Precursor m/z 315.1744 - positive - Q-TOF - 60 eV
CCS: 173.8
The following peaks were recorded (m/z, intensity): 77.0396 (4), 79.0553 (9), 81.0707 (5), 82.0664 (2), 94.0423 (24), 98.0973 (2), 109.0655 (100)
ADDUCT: [M+H]+
FORMULA: C15H26N2O3S
SMILES: C(C1CCCN(Cc2ccc(CC)o2)C1)N(C)S(C)(=O)=O
